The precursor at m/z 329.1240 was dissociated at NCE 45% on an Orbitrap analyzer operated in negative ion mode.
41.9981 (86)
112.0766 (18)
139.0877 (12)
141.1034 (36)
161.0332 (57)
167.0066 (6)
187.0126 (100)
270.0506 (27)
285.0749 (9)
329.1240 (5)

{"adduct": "[M-H]-", "neutral_mass": "330.1304", "candidate_formulas": "C10H19N8O3P (-1.5 ppm), C14H17F3N4O2 (+2.8 ppm), C16H26O3S2 (-3.2 ppm), C16H23FO4S (+3.5 ppm); 30 CHNOPSFCl formulas within 5 ppm", "formula": "C14H17F3N4O2", "smiles": "CC(C)C1C(=O)NCCN1C(=O)Nc1ccc(C(F)(F)F)nc1"}
